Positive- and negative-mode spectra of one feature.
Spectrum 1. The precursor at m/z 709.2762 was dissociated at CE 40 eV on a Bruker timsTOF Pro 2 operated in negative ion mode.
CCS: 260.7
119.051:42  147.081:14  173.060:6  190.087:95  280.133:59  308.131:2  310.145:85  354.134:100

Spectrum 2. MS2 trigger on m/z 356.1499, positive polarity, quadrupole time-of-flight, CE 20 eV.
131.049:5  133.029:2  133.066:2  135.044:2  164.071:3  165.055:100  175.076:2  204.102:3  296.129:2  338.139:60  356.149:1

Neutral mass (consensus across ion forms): 355.1417 from 709.2762 as [2M-H]-, 355.1426 from 356.1499 as [M+H]+
Which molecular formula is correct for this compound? C20H21NO5
Main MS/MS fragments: from the [M+H]+ precursor, 338.139 C20H20NO4+; 165.055 C9H9O3+; 131.049 C9H7O+
In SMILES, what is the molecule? C(C(=O)NCc1ccc(OC)c(C(=O)O)c1)C1CCOc2ccccc21
Putative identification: 5-{[2-(3,4-dihydro-2H-1-benzopyran-4-yl)acetamido]methyl}-2-methoxybenzoic acid
